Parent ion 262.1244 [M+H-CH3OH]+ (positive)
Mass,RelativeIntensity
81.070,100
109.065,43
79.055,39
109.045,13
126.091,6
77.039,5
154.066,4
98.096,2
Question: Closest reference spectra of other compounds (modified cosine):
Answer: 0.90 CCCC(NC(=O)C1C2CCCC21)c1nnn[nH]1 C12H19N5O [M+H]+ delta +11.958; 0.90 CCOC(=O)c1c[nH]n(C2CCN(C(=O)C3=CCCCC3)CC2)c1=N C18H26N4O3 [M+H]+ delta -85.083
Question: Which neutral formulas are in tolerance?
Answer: C16H20FNO3 (+2.1 ppm), C10H21FN5O2P (+5.6 ppm), C9H23N7S2 (-7.8 ppm); 18 CHNOPSFCl formulas within 10 ppm
Question: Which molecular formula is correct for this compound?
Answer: C16H20FNO3
Question: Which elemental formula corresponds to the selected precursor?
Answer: C15H17FNO2+
Question: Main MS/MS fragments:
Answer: 126.091 C7H12NO+; 109.065 C7H9O+; 109.045 C7H6F+; 81.070 C6H9+; 79.055 C6H7+
Question: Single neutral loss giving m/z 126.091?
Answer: C8H5FO
Question: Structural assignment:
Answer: COC(=O)C1CCCCC1NC(=O)Cc1ccccc1F
Question: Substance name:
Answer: methyl 2-[2-(2-fluorophenyl)acetamido]cyclohexane-1-carboxylate
Question: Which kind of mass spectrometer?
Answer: Bruker timsTOF Pro 2
Question: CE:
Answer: 40 eV
Question: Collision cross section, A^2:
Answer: 155.6
